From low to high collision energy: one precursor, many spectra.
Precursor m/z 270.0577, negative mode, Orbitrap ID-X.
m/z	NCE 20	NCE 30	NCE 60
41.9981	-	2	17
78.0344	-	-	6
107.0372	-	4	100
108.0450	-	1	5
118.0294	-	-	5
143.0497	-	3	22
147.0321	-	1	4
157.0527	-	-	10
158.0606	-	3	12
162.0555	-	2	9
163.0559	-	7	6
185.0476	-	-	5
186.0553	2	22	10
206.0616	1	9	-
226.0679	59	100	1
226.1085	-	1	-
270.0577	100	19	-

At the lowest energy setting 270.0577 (C12H10F2NO4-) is the base peak; at the highest, 107.0372 (C6H5NO-) is.
Adduct	[M-H]-
Fragments	226.0679 C11H10F2NO2-; 186.0553 C11H8NO2-; 158.0606 C10H8NO-; 107.0372 C6H5NO-; 41.9981 CNO-
Formula	C12H11F2NO4
Smiles	O=C(O)c1cc(NC(=O)C2CC(F)(F)C2)ccc1O
Name	5-(3,3-difluorocyclobutaneamido)-2-hydroxybenzoic acid
